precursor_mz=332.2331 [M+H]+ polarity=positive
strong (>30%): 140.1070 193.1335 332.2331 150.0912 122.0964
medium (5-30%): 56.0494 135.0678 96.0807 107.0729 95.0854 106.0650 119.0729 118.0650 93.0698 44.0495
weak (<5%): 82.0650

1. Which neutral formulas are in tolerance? C19H29N3O2 (-0.5 ppm), C9H27F2N9O2 (+0.7 ppm), C14H29F4N3O (+3.5 ppm), C16H30FN3O3 (-3.9 ppm), C12H26FN9O (+4.2 ppm); 7 CHNOPSFCl formulas within 5 ppm
2. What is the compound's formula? C19H29N3O2
3. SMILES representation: COc1cccc(N2CCN(C(=O)CCC3CCNCC3)CC2)c1
4. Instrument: Orbitrap ID-X, MSn scans merged into one pseudo-MS2
5. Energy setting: merged NCE 20/30/40/60
